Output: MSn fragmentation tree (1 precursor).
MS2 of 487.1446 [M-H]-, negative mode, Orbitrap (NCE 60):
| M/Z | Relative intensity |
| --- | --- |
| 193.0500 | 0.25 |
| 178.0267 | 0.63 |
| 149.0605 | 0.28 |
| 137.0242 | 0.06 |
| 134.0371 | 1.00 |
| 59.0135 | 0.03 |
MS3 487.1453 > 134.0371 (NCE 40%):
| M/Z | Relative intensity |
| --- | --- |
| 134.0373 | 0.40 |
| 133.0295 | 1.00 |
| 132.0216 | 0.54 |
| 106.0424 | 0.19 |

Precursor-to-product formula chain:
C21H27O13- -(C13H21O11)-> C8H6O2-
Write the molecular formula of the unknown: C21H28O13. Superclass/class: Organooxygen compounds / Carbohydrates and carbohydrate conjugates. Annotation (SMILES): COc1cc(C=CC(=O)O)ccc1OC1OC(CO)C(O)C(O)C1OC1OCC(O)(CO)C1O.
